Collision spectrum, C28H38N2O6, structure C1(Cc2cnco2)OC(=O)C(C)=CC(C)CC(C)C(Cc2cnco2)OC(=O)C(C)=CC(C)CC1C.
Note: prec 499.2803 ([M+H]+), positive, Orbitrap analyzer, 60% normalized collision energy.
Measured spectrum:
**MAJOR, over 30%** 82.0285 [C4H4NO+],121.1011,107.0854,95.0854,93.0697,67.0540,159.1170,95.0490,122.0600,96.0442,135.1169,81.0696
